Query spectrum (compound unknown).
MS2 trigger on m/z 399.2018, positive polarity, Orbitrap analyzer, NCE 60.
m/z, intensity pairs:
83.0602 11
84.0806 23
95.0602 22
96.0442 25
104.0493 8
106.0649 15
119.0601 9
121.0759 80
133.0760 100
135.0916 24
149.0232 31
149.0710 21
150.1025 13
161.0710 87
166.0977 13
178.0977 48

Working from [M+H]+: M = 399.2018 - 1.0073 = 398.1945 Da.
Got 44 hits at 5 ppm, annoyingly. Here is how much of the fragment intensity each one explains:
C16H27ClN8O2 -0.1 ppm, 100%
C15H27N8O3P +0.4 ppm, 100%
C14H23FN10O3 +1.7 ppm, 100%
C21H26N4O4 -2.2 ppm, 100%
Fragment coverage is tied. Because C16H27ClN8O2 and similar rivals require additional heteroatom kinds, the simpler C21H26N4O4 is chosen (-2.2 ppm; RDBE 11).
Assign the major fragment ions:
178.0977 C9H12N3O+, loss of C12H15NO3
161.0710 C9H9N2O+, loss of C12H18N2O3
149.0232 C8H5O3+, loss of C13H22N4O
135.0916 C8H11N2+, loss of C13H16N2O4
133.0760 C8H9N2+, loss of C13H18N2O4
121.0759 C7H9N2+, loss of C14H18N2O4
96.0442 C5H6NO+, loss of C16H21N3O3
Structure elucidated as c1nn(C)cc1C1C(CNC(=O)c2cccc(C(=O)O)c2)CC(=O)N1C(C)(C)C; its formula is C21H26N4O4.
